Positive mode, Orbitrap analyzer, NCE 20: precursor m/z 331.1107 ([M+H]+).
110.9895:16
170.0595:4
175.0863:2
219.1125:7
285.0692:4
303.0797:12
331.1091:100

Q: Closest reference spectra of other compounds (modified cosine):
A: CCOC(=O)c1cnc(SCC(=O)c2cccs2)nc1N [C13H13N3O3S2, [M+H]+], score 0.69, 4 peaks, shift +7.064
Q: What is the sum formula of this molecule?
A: C17H18N2O3S
Q: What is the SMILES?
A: CCOC(=O)Nc1ccc2c(c1)CCCN2C(=O)c1cccs1
